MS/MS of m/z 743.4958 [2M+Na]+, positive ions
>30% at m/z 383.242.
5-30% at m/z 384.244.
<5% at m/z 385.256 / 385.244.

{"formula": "C20H32N4O2", "precursor_ion": "C40H64N8NaO4+", "instrument": "Bruker timsTOF Pro 2", "collision_energy": "40 eV", "ccs": "273.8"}
